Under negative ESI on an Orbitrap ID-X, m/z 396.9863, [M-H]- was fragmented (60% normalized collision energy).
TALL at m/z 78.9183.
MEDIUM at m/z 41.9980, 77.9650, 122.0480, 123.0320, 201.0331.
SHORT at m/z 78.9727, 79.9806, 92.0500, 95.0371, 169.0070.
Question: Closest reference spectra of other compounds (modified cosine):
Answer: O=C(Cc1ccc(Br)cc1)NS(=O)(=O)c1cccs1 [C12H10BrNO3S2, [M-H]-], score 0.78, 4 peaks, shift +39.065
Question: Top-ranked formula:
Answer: C15H15BrN2O4S
Question: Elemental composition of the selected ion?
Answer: C15H14BrN2O4S-
Question: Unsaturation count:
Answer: 9
Question: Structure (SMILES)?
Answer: COc1ncc(C)cc1S(=O)(=O)NC(=O)Cc1ccc(Br)cc1
